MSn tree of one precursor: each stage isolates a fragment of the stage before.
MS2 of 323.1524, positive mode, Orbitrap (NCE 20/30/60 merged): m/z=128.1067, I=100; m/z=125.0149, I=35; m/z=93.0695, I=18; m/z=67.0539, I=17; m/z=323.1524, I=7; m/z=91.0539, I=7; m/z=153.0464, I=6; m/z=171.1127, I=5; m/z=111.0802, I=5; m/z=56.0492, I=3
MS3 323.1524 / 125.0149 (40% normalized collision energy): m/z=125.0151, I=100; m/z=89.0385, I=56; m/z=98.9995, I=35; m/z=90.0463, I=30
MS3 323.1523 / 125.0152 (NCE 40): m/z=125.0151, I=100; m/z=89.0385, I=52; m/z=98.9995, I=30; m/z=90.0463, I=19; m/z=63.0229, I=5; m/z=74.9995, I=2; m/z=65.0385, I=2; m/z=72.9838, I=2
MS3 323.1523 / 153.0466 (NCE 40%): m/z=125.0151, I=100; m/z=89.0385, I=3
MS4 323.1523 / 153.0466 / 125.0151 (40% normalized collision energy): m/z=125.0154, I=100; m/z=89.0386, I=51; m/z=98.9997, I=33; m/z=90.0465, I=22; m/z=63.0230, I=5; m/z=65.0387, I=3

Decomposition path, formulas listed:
C17H24ClN2O2+, minus C10H18N2O2 gives C7H6Cl+
C17H24ClN2O2+, minus C10H18N2O2 gives C7H6Cl+
C17H24ClN2O2+, minus C8H14N2O2 gives C9H10Cl+, minus C2H4 gives C7H6Cl+
ADDUCT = [M+H]+
FORMULA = C17H23ClN2O2
SMILES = CCC(NC(=O)N1C2CCC1C(CO)C2)c1ccc(Cl)cc1
